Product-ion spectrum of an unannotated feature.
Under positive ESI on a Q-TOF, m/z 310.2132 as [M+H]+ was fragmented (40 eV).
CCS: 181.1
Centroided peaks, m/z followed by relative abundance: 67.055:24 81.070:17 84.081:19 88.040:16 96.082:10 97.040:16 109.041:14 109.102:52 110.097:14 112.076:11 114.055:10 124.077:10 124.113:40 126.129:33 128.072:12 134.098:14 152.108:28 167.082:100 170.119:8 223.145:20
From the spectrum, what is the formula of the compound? C16H27N3O3. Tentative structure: CCCc1ncc(CNC(=O)N2CCC(O)CC(C)(C)C2)o1. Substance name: 5-hydroxy-3,3-dimethyl-N-[(2-propyl-1,3-oxazol-5-yl)methyl]azepane-1-carboxamide.
